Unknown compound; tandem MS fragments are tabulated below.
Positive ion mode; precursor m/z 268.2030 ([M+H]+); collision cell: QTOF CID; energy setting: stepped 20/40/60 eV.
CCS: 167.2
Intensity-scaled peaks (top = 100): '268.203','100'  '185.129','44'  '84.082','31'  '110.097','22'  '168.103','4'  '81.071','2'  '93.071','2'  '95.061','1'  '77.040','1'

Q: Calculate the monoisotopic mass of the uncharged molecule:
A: 267.1947
Q: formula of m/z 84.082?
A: C5H10N+
Q: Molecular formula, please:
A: C14H25N3O2
Q: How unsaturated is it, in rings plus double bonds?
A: 4
Q: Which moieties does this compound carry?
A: amide; primary amine; secondary amine; piperidine; pyrrolidine
Q: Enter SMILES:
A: NC1CN(C(=O)COC2CCNCC2)CC12CCC2
